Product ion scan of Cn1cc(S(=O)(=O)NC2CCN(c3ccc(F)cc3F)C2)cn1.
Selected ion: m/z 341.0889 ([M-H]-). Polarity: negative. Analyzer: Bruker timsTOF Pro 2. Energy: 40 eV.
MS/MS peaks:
large (30-100%) at m/z 81.046 145.008 [C4H5N2O2S-].
medium (5-30%) at m/z 63.963 [O2S-] 77.966 [NO2S-] 160.019.
small (0-5%) at m/z 65.014 [C3HN2-] 142.047 [C7H6F2N-] 175.064 177.081 200.047 200.050 [C7H10N3O2S-] 341.087 [C14H15F2N4O2S-].
